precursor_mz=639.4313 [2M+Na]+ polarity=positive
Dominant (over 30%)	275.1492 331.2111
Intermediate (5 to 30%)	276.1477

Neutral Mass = 308.2212
Formula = C16H28N4O2
Rdbe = 5
Smiles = CC(C)C1OCCCC1C(=O)NCc1ncnn1C(C)(C)C
Instrument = Bruker timsTOF Pro 2
Collision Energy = 60 eV
Ccs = 256.7
